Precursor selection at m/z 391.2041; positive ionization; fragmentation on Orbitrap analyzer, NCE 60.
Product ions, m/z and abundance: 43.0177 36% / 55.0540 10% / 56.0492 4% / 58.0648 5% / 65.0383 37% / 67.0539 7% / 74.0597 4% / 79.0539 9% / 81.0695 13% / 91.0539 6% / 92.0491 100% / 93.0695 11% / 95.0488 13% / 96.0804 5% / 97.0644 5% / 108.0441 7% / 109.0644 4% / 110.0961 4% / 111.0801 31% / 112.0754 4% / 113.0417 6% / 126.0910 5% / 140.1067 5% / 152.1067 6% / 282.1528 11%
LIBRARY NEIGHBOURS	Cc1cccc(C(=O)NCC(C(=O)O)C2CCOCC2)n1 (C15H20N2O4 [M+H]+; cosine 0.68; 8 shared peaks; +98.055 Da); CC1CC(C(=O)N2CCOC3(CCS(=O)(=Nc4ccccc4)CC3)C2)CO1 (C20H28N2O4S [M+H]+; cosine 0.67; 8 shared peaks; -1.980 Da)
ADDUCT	[M+H]+
CANDIDATE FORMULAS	C23H31ClO3 (+1.7 ppm), C21H30N2O3S (-2.3 ppm), C18H32Cl2N4O (+3.9 ppm), C29H26O (-4.0 ppm); 42 CHNOPSFCl formulas within 5 ppm
FORMULA	C21H30N2O3S
SMILES	CC12CC(CN3CCOC4(CCS(=O)(=Nc5ccccc5)CC4)C3)(CO1)C2
